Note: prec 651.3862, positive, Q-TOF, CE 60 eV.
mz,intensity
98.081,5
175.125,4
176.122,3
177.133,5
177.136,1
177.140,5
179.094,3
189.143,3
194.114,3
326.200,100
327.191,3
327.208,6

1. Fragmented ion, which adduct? [2M+H]+
2. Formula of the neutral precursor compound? C18H23N5O
3. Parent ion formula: C36H47N10O2+
4. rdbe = 10
5. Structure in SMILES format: O=C(C1CCc2nncn2C1)N1CCNC(Cc2ccccc2)C1
